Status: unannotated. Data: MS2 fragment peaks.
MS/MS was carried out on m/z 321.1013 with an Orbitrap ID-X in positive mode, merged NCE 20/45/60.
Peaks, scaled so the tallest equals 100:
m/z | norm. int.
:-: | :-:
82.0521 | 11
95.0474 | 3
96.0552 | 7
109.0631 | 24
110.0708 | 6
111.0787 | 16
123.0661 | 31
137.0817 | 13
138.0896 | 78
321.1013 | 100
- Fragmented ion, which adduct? [M+H]+
- Based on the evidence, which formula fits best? C14H16N4O3S
- Which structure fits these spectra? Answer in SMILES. CN(C)c1ncc(NS(=O)(=O)c2ccc3c(c2)CCO3)cn1
